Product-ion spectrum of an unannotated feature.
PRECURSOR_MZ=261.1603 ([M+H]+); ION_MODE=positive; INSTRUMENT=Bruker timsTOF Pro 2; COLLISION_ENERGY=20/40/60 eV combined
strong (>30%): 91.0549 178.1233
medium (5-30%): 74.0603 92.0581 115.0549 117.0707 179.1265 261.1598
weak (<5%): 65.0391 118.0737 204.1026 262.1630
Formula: C15H20N2O2
Smiles: C=CCNC(=O)N1CCOC(Cc2ccccc2)C1
